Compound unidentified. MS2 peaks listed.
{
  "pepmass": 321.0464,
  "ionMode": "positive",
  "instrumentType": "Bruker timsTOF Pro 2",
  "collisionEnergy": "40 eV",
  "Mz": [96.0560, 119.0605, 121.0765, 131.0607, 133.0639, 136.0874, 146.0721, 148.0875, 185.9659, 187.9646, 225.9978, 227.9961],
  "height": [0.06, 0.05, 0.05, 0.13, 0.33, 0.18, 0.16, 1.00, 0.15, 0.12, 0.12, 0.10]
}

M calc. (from [M+H]+): 321.0464 - 1.0073 = 320.0391 Da
Elemental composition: C12H13BrN6, +1.9 ppm, RDBE 9.
Sub-formulas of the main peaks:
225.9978 C8H9BrN3+, loss of C4H5N3
185.9659 C5H5BrN3+, loss of C7H9N3
148.0875 C8H10N3+, loss of C4H4BrN3
146.0721 C8H8N3+, loss of C4H6BrN3
136.0874 C7H10N3+, loss of C5H4BrN3
133.0639 C7H7N3+, loss of C5H7BrN3
131.0607 C8H7N2+, loss of C4H7BrN4
With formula C12H13BrN6, the structure that explains the spectrum is Nc1ccc(C2CCCN2c2ncc(Br)cn2)nn1.
